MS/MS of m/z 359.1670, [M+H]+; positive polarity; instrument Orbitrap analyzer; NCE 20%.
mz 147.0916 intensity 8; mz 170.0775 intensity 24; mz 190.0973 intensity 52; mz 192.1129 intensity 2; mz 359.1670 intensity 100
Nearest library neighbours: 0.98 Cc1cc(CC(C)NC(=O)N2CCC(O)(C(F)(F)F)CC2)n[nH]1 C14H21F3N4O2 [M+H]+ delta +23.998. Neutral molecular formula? C19H20F2N4O. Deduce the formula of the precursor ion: C19H21F2N4O+. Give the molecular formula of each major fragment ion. 190.0973 C10H12N3O+, 170.0775 C9H10F2N+, 147.0916 C9H11N2+. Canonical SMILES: O=C(NCCc1cnc(C2CC2)nc1)N1CCc2c(F)ccc(F)c2C1.
